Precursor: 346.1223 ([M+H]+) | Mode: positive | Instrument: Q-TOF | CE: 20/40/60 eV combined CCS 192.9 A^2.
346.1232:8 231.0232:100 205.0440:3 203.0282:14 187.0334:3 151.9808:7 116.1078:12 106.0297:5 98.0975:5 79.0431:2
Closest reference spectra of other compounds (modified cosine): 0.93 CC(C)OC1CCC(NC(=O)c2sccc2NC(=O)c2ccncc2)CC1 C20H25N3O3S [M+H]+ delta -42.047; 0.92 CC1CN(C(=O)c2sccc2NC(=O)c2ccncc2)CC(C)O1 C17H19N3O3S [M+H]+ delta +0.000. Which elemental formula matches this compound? C17H19N3O3S. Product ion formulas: 231.0232 C11H7N2O2S+; 205.0440 C10H9N2OS+; 203.0282 C10H7N2OS+; 151.9808 C6H2NO2S+; 116.1078 C6H14NO+; 106.0297 C6H4NO+; 98.0975 C6H12N+. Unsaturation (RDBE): 10. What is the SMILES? O=C(Nc1ccsc1C(=O)NC1CCCCC1O)c1ccncc1.
